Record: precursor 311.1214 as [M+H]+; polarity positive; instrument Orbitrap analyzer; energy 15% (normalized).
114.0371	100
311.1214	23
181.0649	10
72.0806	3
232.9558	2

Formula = C18H18N2OS
Smiles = c1ccccc1-c1ccc(C(=O)NC(=S)N2CCCC2)cc1
Name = N-(pyrrolidin-1-ylcarbonothioyl)biphenyl-4-carboxamide
